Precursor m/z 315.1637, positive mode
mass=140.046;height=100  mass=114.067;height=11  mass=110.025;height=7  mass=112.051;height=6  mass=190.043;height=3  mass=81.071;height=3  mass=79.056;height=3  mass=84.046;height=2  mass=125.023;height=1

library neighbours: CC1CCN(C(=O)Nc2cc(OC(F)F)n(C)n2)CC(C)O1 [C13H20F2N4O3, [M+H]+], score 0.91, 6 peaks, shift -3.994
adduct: [M+H]+
neutral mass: 314.1554
formula: C14H20F2N4O2
fragments: 190.043 C6H6F2N3O2+; 140.046 C5H6N3O2+; 114.067 C4H8N3O+
smiles: Cn1nc(NC(=O)NCC2(C3CC3)CCC2)cc1OC(F)F
instrument: Bruker timsTOF Pro 2
collision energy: 60 eV
ccs: 262.1
